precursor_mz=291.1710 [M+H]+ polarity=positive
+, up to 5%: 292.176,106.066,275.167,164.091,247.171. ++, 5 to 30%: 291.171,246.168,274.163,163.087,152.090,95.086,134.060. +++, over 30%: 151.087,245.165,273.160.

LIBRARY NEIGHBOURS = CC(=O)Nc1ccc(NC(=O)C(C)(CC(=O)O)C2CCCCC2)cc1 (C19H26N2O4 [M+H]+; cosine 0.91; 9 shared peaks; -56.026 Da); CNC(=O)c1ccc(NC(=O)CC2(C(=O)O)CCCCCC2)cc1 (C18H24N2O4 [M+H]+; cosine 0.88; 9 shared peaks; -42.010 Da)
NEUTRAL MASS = 290.1630
CANDIDATE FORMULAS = C16H22N2O3 (+2.3 ppm), C11H23ClN6O (+5.3 ppm), C16H22F4 (-7.0 ppm), C16H25ClF2 (+8.4 ppm), C13H26N2O3S (-9.3 ppm); 14 CHNOPSFCl formulas within 10 ppm
FORMULA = C16H22N2O3
GROUPS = carboxylic acid, amide, pyridine
SMILES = CCc1ccnc(C(=O)NCC2(C(=O)O)CCCCC2)c1
INSTRUMENT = Bruker timsTOF Pro 2
COLLISION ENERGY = 20 eV
CCS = 173.1
